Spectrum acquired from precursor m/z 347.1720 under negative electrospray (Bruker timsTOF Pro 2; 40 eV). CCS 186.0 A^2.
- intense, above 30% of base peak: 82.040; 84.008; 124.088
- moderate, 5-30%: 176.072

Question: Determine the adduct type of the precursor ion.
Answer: [M+HCOO]-
Question: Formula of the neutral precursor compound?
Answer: C16H22N4O2
Question: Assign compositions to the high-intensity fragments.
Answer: 124.088 C6H10N3-, 84.008 C3H2NO2-, 82.040 C3H4N3-
Question: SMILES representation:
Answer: CC(C)n1nccc1NC(=O)NC(CO)Cc1ccccc1
Question: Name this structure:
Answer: 1-[(2R)-1-hydroxy-3-phenylpropan-2-yl]-3-[1-(propan-2-yl)-1H-pyrazol-5-yl]urea
